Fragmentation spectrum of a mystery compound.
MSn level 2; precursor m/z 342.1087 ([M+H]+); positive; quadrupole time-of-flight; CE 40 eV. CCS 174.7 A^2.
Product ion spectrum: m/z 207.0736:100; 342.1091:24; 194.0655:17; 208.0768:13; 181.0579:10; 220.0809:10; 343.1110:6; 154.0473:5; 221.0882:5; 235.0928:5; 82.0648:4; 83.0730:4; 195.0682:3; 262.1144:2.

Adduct [M+H]+ -> M = 342.1087 - 1.0073 = 341.1014 Da
Only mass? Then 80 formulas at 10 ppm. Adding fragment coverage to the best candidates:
C8H17F2N9S2 -0.6 ppm, 97%
C10H15N9O3S -1.3 ppm, 97%
C15H17F2N3O2S +1.4 ppm, 97%
C10H12F5N7O -2.7 ppm, 97%
Fragments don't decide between C15H17F2N3O2S and C8H17F2N9S2 here. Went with C15H17F2N3O2S (+1.4 ppm, RDBE 8).
Sub-formulas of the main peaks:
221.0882 C12H11F2N2+, loss of C3H7NO2S
207.0736 C11H9F2N2+, loss of C4H9NO2S
181.0579 C9H7F2N2+, loss of C6H11NO2S
83.0730 C5H9N+, loss of C10H9F2N2O2S
82.0648 C5H8N+, loss of C10H10F2N2O2S
The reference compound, CS(=O)(=O)N1CCC(c2ncc(-c3ccc(F)c(F)c3)[nH]2)CC1, has the formula C15H17F2N3O2S.
